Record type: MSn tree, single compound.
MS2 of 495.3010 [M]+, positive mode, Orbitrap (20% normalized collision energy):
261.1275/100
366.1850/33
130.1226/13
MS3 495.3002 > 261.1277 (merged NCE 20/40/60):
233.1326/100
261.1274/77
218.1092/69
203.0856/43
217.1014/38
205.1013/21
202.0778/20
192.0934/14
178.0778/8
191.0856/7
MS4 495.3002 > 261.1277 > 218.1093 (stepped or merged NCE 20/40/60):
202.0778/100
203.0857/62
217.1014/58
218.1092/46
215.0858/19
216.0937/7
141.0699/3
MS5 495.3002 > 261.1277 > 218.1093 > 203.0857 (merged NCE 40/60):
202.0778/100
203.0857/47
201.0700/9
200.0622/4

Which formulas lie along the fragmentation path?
C33H39N2O2+ -(C14H22N2O)-> C19H17O+ -(C2H3O)-> C17H14+ -(CH3)-> C16H11+
Empirical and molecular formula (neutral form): C33H39N2O2+. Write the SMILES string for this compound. Cc1ccc(-c2ccc3c(c2)C=C(C(=O)Nc2ccc(C[N+](C)(C)C4CCOCC4)cc2)CCC3)cc1.
